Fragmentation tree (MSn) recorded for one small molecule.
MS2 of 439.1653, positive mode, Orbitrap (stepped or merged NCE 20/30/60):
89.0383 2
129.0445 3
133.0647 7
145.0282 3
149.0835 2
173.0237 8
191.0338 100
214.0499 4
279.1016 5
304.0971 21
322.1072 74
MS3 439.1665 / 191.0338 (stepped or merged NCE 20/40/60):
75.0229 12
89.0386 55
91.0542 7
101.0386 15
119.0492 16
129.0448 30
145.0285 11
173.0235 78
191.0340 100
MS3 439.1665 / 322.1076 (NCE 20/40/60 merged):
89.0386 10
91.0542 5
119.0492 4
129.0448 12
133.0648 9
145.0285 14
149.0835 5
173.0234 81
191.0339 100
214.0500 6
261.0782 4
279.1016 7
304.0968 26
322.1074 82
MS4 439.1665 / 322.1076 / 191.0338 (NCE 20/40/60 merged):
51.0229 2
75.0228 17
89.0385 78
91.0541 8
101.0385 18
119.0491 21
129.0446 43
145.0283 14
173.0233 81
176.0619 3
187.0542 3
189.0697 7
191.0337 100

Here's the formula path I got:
C27H23N2O4+, minus C8H7N gives C19H16NO4+
Determine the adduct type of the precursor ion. [M+H]+
Based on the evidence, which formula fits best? C27H22N2O4
What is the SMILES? c1ccc2[nH]cc(C(CNC(=O)c3cc4ccccc4oc3=O)c3ccc(OC)cc3)c2c1
